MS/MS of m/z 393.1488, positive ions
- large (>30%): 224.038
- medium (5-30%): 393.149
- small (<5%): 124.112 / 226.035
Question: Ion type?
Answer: [M+H]+
Question: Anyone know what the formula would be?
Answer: C19H24N2O5S
Question: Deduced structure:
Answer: c1(N2CCCS2(=O)=O)ccc(C(=O)N2C(C(=O)O)CC3CCCCC32)cc1
Question: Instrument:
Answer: Bruker timsTOF Pro 2
Question: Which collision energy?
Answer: 20 eV
Question: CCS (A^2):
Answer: 195.6
